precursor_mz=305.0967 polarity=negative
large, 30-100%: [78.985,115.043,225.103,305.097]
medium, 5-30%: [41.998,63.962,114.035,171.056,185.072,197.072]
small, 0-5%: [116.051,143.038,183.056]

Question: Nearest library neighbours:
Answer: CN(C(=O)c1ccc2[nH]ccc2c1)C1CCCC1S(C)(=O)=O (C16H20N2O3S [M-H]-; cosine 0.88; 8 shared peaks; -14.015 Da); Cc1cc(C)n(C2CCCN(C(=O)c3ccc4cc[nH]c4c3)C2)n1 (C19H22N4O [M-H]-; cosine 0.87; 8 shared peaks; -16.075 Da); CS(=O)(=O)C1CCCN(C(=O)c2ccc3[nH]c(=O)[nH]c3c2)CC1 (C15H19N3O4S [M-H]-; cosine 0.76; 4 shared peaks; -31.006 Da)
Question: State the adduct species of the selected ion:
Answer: [M-H]-
Question: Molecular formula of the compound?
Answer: C15H18N2O3S
Question: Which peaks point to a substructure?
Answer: 41.998 = cyanate
Question: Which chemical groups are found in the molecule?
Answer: amide, sulfone, benzene ring, indole, piperidine
Question: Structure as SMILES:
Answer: CS(=O)(=O)C1CCCN(C(=O)c2ccc3cc[nH]c3c2)C1
Question: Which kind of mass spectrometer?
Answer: Orbitrap ID-X, MSn scans merged into one pseudo-MS2
Question: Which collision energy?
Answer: NCE 20/40/45/60 merged
